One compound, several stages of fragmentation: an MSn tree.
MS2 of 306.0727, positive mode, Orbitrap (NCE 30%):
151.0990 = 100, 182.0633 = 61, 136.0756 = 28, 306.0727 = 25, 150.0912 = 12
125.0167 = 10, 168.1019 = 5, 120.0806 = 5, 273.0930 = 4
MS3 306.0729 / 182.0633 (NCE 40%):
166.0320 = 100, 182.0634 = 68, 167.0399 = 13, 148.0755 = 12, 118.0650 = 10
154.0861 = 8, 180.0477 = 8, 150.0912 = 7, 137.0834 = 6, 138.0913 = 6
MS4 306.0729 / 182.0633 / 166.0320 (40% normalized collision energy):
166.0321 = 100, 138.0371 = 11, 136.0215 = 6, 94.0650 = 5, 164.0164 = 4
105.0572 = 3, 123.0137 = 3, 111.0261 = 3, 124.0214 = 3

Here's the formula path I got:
C14H16N3OS2+, minus C5H4N2S gives C9H12NOS+, minus CH4 gives C8H8NOS+
{"adduct": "[M+H]+", "formula": "C14H15N3OS2", "smiles": "COc1c(C)cnc(CSc2nc3sccc3[nH]2)c1C"}
